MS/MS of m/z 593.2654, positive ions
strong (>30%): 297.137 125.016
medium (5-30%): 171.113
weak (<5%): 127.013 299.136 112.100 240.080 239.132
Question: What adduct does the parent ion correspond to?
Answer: [2M+H]+
Question: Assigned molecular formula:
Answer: C15H21ClN2O2
Question: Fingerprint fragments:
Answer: 125.016 = chlorobenzyl
Question: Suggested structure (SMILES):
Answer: CC1CN(C(=O)COCc2ccccc2Cl)CC(C)N1
Question: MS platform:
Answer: Bruker timsTOF Pro 2
Question: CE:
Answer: 40 eV
Question: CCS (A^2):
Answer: 234.9
